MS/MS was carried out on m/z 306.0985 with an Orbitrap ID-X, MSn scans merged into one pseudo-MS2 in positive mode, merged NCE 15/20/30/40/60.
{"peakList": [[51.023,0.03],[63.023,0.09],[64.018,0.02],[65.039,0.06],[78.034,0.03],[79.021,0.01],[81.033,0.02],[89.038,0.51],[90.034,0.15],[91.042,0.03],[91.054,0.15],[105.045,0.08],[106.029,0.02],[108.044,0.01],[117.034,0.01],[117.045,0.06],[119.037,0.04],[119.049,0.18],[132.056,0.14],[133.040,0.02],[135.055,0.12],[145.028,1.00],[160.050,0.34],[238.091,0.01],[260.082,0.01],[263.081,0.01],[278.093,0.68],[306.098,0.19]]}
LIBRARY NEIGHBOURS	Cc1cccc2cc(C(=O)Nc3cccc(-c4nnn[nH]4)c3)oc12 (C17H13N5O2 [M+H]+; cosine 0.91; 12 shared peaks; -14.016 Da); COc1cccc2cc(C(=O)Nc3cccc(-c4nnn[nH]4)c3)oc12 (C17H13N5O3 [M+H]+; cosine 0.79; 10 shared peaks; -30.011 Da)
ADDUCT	[M+H]+
FORMULA	C16H11N5O2
FRAGMENTS	145.028 C9H5O2+; 119.049 C8H7O+; 91.054 C7H7+; 90.034 C6H4N+; 89.038 C7H5+
SMILES	O=C(Nc1cccc(-c2nn[nH]n2)c1)c1cc2ccccc2o1
